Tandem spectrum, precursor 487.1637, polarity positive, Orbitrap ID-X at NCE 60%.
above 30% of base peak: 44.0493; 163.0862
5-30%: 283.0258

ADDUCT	[M+H]+
NEUTRAL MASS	486.1571
CANDIDATE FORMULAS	C21H28F2N4O3S2 (-1.4 ppm), C26H23ClN6O2 (-1.4 ppm), C23H29ClF2N2O3S (+1.8 ppm); 193 CHNOPSFCl formulas within 5 ppm
FORMULA	C26H23ClN6O2
PRECURSOR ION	C26H24ClN6O2+
FRAGMENTS	44.0493 C2H6N+
GROUPS	amide; benzene ring; aryl chloride
SMILES	O=C(Nc1ccc(C2=NCCN2)cc1)c1ccc(C(=O)Nc2ccc(C3=NCCN3)cc2)c(Cl)c1
NAME	Wander
